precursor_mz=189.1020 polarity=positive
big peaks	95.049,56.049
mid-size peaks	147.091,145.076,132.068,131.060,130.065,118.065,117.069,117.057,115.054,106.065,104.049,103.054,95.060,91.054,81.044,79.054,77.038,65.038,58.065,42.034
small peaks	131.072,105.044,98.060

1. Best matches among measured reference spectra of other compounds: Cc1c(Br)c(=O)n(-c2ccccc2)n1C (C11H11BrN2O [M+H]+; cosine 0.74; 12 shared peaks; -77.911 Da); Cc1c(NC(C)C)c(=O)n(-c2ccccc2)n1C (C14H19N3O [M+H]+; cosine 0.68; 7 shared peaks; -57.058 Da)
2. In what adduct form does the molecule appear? [M+H]+
3. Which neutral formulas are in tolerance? C11H12N2O (-1.3 ppm)
4. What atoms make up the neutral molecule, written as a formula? C11H12N2O
5. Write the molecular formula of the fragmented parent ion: C11H13N2O+
6. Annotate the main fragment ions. 145.076 C9H9N2+; 132.068 C8H8N2+; 131.060 C8H7N2+; 79.054 C6H7+; 77.038 C6H5+
7. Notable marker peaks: 77.038 = phenyl
8. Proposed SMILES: Cc1cc(=O)n(-c2ccccc2)n1C
9. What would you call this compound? antipyrine
10. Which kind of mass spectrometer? Orbitrap ID-X
11. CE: 60% (normalized)
